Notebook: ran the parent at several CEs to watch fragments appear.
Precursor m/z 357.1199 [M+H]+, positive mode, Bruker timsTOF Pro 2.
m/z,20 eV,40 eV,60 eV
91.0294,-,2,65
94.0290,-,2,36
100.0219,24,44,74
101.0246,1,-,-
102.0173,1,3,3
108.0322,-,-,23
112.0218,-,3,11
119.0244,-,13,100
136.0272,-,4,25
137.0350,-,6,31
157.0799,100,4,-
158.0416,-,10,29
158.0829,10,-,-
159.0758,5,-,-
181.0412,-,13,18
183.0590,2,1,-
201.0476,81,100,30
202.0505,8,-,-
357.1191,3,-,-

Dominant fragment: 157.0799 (C7H13N2S+) at low energy, 119.0244 (C6H3N2O+) at high energy.
Which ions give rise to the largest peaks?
181.0412 C8H6FN2O2+; 158.0416 C7H6F2NO+; 157.0799 C7H13N2S+; 137.0350 C6H5N2O2+; 136.0272 C6H4N2O2+; 119.0244 C6H3N2O+; 112.0218 C5H6NS+; 108.0322 C5H4N2O+
What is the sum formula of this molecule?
C15H18F2N4O2S
Candidate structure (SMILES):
CCN(CCc1nccs1)C(=O)Nc1cccc(OCC(F)F)n1
